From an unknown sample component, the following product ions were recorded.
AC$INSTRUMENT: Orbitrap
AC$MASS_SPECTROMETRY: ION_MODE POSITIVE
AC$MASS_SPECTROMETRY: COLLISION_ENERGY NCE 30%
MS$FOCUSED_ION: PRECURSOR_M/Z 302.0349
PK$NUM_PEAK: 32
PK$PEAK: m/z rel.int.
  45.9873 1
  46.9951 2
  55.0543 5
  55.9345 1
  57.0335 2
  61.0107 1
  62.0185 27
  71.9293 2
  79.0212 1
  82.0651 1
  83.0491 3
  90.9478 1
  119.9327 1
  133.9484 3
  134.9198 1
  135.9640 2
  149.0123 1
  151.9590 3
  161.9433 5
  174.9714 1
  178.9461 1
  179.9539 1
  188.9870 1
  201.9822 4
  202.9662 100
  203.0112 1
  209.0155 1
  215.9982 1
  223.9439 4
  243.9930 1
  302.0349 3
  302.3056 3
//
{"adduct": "[M+H]+", "precursor_ion": "C13H14Cl2NO3+", "formula": "C13H13Cl2NO3", "smiles": "COc1cc(Cl)c(Cl)cc1C(=O)N1C2COCC1C2"}
